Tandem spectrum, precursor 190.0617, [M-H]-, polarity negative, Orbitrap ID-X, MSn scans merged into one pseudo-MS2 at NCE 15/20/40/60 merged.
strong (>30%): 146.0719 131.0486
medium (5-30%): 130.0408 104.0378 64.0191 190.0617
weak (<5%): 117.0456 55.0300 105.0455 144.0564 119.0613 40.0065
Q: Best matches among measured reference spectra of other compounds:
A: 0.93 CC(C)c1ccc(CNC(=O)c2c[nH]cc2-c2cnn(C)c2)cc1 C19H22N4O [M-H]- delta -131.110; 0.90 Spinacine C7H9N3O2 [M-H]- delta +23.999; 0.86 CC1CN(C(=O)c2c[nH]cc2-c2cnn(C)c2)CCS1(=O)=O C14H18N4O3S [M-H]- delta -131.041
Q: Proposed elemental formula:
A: C9H9N3O2
Q: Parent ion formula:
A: C9H8N3O2-
Q: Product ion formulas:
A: 146.0719 C8H8N3-; 131.0486 C7H5N3-; 130.0408 C7H4N3-; 117.0456 C7H5N2-
Q: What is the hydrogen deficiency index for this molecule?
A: 7
Q: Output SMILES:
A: Cc1cnc2nn(CC(=O)O)cc2c1
